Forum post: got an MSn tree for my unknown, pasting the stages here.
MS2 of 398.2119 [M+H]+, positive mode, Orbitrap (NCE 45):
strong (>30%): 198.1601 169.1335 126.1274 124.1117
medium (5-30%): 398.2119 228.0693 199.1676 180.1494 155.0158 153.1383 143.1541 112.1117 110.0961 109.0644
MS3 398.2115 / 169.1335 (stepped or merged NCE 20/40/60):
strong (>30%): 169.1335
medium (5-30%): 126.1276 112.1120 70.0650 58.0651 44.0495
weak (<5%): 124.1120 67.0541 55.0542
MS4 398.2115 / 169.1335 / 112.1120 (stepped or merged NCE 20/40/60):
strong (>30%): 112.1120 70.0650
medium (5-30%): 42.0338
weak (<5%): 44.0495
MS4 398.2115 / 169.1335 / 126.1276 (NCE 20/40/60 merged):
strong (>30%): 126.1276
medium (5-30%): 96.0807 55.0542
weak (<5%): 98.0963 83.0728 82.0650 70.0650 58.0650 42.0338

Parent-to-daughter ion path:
C19H32N3O4S+, minus C10H15NO3S gives C9H17N2O+, minus C2H3NO gives C7H14N+
C19H32N3O4S+, minus C10H15NO3S gives C9H17N2O+, minus CHNO gives C8H16N+
Q: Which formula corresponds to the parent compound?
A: C19H31N3O4S
Q: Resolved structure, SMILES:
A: Cc1ccc(S(=O)(=O)NC(C(=O)NCC2(C)CCN(C)CC2)C(C)O)cc1
